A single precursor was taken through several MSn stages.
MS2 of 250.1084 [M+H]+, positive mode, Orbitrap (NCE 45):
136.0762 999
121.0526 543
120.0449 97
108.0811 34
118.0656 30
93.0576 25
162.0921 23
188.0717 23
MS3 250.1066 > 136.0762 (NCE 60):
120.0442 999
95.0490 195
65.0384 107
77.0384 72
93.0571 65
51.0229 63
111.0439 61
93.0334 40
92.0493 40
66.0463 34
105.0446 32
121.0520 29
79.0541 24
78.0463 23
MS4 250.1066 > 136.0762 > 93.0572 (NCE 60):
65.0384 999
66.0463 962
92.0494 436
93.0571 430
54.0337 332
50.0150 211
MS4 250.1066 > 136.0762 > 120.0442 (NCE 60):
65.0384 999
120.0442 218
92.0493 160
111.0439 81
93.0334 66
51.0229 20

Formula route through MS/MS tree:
C13H16NO4+ -(C5H6O3)-> C8H10NO+ -(C2H3O)-> C6H7N+
C13H16NO4+ -(C5H6O3)-> C8H10NO+ -(CH4)-> C7H6NO+
{"formula": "C13H15NO4", "smiles": "COc1ccccc1N1CC(C(=O)O)CCC1=O"}
